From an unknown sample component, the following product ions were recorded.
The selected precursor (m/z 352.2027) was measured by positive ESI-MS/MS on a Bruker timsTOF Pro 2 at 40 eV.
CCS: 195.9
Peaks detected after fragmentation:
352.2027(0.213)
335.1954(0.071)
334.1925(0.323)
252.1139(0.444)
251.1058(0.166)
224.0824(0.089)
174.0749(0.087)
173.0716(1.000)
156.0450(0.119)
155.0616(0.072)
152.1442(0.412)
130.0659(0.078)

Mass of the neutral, [M+H]+ basis: 352.2027 - 1.0073 = 351.1954 Da
With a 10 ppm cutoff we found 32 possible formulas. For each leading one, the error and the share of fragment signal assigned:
C21H25N3O2 +2.1 ppm, 94%
C16H26ClN7 +4.6 ppm, 75%
C14H22FN9O +6.5 ppm, 91%
The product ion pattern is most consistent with C21H25N3O2 (mass error +2.1 ppm, RDBE 11).
Reading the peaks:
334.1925 C21H24N3O+, loss of water (H2O)
252.1139 C15H14N3O+, loss of C6H12O
224.0824 C13H10N3O+, loss of C8H16O
173.0716 C10H9N2O+, loss of C11H17NO
156.0450 C10H6NO+, loss of C11H20N2O
152.1442 C10H18N+, loss of C11H8N2O2
130.0659 C9H8N+, loss of C12H18N2O2
Bond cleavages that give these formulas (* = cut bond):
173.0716 *NC(=O)c1ccnc2ccccc12
156.0450 *C(=O)c1ccnc2ccccc12
130.0659 *c1ccnc2ccccc12
Record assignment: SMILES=O=C(NC1CCCN(C2CCCCC2)C1=O)c1ccnc2ccccc12; formula=C21H25N3O2
